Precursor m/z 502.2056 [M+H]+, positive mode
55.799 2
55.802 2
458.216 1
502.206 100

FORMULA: C25H26F3N5O3
SMILES: CN(C)c1nc(Cc2ccc(NC(=O)c3ccc(C(F)(F)F)cc3)cc2)nc(N(C)C)c1CC(=O)O
INSTRUMENT: Orbitrap ID-X
COLLISION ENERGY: NCE 20%
